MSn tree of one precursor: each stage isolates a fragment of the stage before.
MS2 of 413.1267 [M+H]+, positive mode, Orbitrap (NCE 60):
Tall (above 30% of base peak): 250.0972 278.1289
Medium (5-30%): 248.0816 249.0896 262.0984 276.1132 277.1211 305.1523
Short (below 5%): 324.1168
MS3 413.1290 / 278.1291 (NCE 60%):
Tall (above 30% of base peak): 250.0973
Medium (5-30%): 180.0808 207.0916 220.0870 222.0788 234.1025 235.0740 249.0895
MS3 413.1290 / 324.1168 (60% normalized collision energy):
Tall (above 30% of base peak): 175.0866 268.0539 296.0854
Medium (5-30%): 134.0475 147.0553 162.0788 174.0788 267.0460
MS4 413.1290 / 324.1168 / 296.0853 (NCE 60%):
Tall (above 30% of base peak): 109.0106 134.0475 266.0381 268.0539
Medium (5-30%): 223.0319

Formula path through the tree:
C20H21N4O4S+, minus C2H3NO3 gives C18H18N3OS+, minus C2H4 gives C16H14N3OS+
{"formula": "C20H20N4O4S", "class": "Organoheterocyclic compounds / Benzimidazoles", "smiles": "CCn1c(=O)n(CC)c2cc(NC3=C(C(N)=O)S(=O)(=O)c4ccccc43)ccc21", "name": "3-[(1,3-DIETHYL-2-OXO-2,3-DIHYDRO-1H-1,3-BENZIMIDAZOL-5-YL)AMINO]-1,1-DIOXO-1H-1-BENZOTHIOPHENE-2-CARBOXAMIDE"}
